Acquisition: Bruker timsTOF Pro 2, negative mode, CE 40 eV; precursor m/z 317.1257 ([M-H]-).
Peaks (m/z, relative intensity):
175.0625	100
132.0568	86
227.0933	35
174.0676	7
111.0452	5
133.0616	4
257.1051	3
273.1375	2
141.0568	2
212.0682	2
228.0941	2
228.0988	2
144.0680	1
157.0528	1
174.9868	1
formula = C15H18N4O4
smiles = Cc1[nH]nc2ncc(C(=O)NC3(CC(=O)O)CCOCC3)cc12
